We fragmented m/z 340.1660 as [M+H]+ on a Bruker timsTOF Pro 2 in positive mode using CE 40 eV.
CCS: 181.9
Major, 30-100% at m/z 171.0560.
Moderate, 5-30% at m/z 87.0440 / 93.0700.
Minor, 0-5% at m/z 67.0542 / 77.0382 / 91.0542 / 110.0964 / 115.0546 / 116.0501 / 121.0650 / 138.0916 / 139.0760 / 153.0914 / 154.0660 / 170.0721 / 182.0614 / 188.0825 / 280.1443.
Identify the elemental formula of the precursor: C19H22N3O3+. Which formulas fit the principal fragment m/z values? 171.0560 C10H7N2O+, 170.0721 C10H8N3+, 93.0700 C7H9+, 87.0440 C4H7O2+. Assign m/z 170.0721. C10H8N3+. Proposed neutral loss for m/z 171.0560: C9H15NO2. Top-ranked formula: C19H21N3O3. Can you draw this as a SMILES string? O=C(OC)C1CC2CC1CC2NC(=O)c1cc(-c2ccccc2)[nH]n1.
